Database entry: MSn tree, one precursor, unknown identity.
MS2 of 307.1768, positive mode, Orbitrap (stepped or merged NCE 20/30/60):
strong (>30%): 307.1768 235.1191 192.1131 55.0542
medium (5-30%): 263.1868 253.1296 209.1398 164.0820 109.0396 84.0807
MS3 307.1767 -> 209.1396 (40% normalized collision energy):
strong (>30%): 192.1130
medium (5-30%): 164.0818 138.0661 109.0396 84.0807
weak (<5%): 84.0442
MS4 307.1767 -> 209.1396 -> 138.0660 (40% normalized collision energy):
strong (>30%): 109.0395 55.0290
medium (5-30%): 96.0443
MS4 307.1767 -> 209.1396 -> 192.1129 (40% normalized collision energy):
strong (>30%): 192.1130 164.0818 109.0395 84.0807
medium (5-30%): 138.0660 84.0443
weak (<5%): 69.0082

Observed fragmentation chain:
C15H23N4O3+ -(C5H6O2)-> C10H17N4O+ -(C4H9N)-> C6H8N3O+
C15H23N4O3+ -(C5H6O2)-> C10H17N4O+ -(H3N)-> C10H14N3O+
adduct	[M+H]+
formula	C15H22N4O3
smiles	Cc1cc(=O)[nH]c(N2CCCC(NC(=O)OCC3CC3)C2)n1
